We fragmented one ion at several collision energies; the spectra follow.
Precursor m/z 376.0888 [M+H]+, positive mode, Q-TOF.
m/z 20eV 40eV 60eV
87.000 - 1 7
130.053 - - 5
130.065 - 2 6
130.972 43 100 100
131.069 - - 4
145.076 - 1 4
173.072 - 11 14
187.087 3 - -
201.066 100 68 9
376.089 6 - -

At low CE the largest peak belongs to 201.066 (C11H9N2O2+); by high CE, 130.972 (C5H4ClS+) is largest.
formula: C18H18ClN3O2S
smiles: s1c(Cl)ccc1CN(CC)C(=O)c1ccc2[nH]c(=O)n(C3CC3)c2c1
name: N-[(5-chlorothiophen-2-yl)methyl]-3-cyclopropyl-N-ethyl-2-oxo-2,3-dihydro-1H-1,3-benzodiazole-5-carboxamide
